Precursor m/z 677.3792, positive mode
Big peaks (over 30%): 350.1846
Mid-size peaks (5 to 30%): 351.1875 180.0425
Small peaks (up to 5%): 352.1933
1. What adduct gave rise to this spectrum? [2M+Na]+
2. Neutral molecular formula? C19H25N3O2
3. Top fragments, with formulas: 350.1846 C19H25N3NaO2+, 180.0425 C10H7NNaO+
4. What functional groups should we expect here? amide, secondary amine, benzene ring, pyridine, piperidine
5. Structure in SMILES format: CC(C)C(=O)N1CCC(NCc2cc3ccccc3nc2O)CC1
6. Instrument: Bruker timsTOF Pro 2
7. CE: 20/40/60 eV combined
8. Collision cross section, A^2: 264.9
